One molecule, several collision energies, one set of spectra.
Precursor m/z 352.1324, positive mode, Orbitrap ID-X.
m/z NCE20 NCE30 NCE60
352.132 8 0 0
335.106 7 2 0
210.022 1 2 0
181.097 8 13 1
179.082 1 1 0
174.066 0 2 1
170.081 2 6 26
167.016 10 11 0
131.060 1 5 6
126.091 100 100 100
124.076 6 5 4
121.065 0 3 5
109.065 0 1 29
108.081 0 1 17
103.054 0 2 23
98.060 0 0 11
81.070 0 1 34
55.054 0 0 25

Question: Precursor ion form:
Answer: [M+H]+
Question: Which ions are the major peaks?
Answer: 181.097 C9H13N2O2+, 167.016 C8H7O2S+, 126.091 C7H12NO+, 109.065 C7H9O+, 108.081 C7H10N+, 103.054 C8H7+, 98.060 C5H8NO+, 81.070 C6H9+
Question: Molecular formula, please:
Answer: C16H21N3O4S
Question: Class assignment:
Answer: Benzene and substituted derivatives / Benzenesulfonamides
Question: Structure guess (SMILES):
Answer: CCC1=C(C)CN(C(=O)NCCc2ccc(S(N)(=O)=O)cc2)C1=O
